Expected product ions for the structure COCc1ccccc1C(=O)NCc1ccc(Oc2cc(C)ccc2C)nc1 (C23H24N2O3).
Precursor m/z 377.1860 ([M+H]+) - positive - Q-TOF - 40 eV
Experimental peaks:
strong (>30%): 212.107 [C14H14NO+]
medium (5-30%): 105.071 [C8H9+] 119.050 [C8H7O+] 149.060 [C9H9O2+] 169.089 [C12H11N+] 184.112 [C13H14N+] 197.084 [C13H11NO+]
weak (<5%): 185.109 [C12H13N2+]
